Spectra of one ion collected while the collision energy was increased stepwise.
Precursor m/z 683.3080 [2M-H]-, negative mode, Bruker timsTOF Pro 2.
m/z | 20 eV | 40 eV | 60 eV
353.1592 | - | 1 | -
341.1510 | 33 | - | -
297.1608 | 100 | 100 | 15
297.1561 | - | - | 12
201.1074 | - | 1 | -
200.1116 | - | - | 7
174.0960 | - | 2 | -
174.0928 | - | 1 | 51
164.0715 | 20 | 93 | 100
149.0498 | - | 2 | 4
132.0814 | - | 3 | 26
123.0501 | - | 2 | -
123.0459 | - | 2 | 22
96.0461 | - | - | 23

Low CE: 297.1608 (C18H21N2O2-) most intense. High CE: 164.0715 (C9H10NO2-) most intense.
Formula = C19H22N2O4
Smiles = Cc1noc(C)c1C(C)CC(=O)N1CCC(C(=O)O)c2ccccc21
